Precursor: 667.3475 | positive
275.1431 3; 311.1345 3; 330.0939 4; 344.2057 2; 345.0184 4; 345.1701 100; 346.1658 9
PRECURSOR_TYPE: [2M+Na]+. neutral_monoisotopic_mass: 322.1794. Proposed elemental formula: C19H22N4O. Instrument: Bruker timsTOF Pro 2. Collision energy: 40 eV. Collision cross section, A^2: 255.7.
